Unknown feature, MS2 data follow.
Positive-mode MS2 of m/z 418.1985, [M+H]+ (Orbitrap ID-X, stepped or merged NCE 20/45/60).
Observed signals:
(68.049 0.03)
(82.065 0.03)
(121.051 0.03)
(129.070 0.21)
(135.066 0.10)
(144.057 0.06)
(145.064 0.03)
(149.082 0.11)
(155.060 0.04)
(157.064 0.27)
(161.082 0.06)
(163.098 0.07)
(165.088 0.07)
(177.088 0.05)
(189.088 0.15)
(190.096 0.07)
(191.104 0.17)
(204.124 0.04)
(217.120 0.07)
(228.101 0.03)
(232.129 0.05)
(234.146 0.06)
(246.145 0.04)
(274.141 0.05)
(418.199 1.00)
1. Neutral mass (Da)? 417.1913
2. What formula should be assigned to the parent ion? C22H24N7O2+
3. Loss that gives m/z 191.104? C14H13NO2
4. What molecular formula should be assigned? C22H23N7O2
5. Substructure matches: amide; aniline nitrogen; benzene ring; piperazine; pyrimidine
6. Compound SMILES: CCn1nnc2c(N3CCN(C(=O)COc4ccc5ccccc5c4)CC3)ncnc21
